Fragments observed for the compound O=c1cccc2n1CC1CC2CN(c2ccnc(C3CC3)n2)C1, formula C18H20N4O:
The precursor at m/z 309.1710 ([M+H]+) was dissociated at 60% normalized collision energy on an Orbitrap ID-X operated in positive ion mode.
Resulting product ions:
mz 82.0650 intensity 11; mz 119.0603 intensity 19; mz 132.0807 intensity 5; mz 148.0869 intensity 13; mz 150.1025 intensity 11; mz 160.0756 intensity 61; mz 162.1025 intensity 100; mz 309.1711 intensity 28.
